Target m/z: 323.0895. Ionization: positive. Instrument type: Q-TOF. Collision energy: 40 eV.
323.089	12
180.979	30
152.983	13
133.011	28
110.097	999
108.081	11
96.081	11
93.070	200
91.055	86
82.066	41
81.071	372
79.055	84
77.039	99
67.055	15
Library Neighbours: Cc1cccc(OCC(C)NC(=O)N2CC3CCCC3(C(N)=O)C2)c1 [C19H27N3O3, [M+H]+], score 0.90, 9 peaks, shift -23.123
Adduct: [M+H]+
Neutral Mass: 322.0810
Formula: C15H18N2O2S2
Fragments: 110.097 C7H12N+; 93.070 C7H9+; 81.071 C6H9+
Diagnostic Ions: 77.039 = phenyl
Smiles: O=S(=O)(NC12CCCC1CNC2)c1cc2ccccc2s1
Name: rac-N-[(3aR,6aS)-octahydrocyclopenta[c]pyrrol-3a-yl]-1-benzothiophene-2-sulfonamide
